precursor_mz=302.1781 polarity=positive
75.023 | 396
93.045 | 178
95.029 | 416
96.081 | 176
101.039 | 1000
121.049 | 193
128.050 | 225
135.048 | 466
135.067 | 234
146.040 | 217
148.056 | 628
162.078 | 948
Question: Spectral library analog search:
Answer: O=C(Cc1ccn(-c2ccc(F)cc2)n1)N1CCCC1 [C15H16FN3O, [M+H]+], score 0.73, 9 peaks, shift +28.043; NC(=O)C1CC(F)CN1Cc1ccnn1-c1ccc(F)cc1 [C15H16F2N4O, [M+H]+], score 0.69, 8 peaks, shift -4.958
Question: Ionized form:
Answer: [M+H]+
Question: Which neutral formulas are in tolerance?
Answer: C16H20FN5 (+1.8 ppm), C13H21F2N5O (-2.0 ppm), C13H26F3NOS (+7.0 ppm), C11H26F2N3O2P (-7.5 ppm); 15 CHNOPSFCl formulas within 10 ppm
Question: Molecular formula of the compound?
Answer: C16H20FN5
Question: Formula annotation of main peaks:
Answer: 96.081 C6H10N+; 95.029 C6H4F+; 75.023 C6H3+
Question: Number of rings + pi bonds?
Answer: 9
Question: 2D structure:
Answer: CN1CC2CN(Cc3cn(-c4ccc(F)cc4)nn3)CC2C1
Question: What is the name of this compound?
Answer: 4-{[(3aR,6aS)-5-methyl-octahydropyrrolo[3,4-c]pyrrol-2-yl]methyl}-1-(4-fluorophenyl)-1H-1,2,3-triazole
Question: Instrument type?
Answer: Bruker timsTOF Pro 2
Question: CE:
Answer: 60 eV
Question: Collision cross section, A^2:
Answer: 170.9
